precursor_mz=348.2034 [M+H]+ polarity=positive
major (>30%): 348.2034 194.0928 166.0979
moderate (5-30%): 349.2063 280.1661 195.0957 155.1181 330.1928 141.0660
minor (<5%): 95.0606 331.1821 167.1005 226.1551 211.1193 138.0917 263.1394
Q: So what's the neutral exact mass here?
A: 347.1957
Q: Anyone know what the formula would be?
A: C17H25N5O3
Q: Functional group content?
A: amide, lactam, pyrazole
Q: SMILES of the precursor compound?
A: CC(C(=O)N(C)CC(=O)NC1CCC(=O)NC1C1CC1)n1cccn1
Q: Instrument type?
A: Bruker timsTOF Pro 2
Q: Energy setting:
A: 20 eV
Q: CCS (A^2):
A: 174.9
